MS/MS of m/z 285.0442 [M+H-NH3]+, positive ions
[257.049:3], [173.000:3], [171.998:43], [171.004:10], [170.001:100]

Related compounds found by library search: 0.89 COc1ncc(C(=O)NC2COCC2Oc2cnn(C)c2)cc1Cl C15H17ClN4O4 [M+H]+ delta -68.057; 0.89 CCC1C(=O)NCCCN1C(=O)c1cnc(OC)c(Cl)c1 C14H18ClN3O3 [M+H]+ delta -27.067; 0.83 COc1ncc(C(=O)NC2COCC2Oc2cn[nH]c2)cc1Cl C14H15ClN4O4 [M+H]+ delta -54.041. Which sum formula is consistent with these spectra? C12H13ClFN3O3. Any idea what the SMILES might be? COc1ncc(C(=O)N2CC(F)CC2C(N)=O)cc1Cl. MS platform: Bruker timsTOF Pro 2. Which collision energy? 20 eV. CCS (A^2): 158.1.
